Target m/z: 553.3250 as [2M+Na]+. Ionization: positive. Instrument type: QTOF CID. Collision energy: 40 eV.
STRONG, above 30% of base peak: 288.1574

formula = C15H23NO3
fragments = 288.1574 C15H23NNaO3+
